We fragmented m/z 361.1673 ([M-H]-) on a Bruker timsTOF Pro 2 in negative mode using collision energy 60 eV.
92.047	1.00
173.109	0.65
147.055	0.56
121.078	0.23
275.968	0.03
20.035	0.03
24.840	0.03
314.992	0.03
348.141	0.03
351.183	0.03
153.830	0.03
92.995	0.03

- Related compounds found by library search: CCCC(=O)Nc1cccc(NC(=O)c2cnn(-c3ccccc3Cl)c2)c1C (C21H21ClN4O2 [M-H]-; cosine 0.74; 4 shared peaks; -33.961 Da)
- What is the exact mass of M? 362.1743
- Candidate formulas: C21H22N4O2 (+0.8 ppm), C18H23FN4O3 (-2.3 ppm), C15H24F2N4O4 (-5.5 ppm); 66 CHNOPSFCl formulas within 10 ppm
- Suggest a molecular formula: C21H22N4O2
- So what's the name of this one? N-(3-butanamido-2-methylphenyl)-1-phenyl-1H-pyrazole-4-carboxamide
- Best-matching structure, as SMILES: n1cc(C(=O)Nc2cccc(NC(=O)CCC)c2C)cn1-c1ccccc1
